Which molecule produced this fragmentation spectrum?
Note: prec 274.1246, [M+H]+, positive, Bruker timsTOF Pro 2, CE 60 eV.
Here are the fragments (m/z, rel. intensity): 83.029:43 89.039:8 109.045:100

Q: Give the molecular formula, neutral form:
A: C16H16FNO2
Q: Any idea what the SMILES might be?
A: COCc1cccc(C(=O)NCc2ccc(F)cc2)c1
Q: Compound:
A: N-[(4-fluorophenyl)methyl]-3-(methoxymethyl)benzamide
